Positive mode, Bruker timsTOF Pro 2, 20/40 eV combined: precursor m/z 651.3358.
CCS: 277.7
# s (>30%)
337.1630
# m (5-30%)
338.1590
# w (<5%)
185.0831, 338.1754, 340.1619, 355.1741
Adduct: [2M+Na]+
Neutral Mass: 314.1743
Formula: C17H22N4O2
Fragments: 337.1630 C17H22N4NaO2+
Smiles: CCc1ccc(C2CN(C(=O)c3cnnn3CC)CCO2)cc1
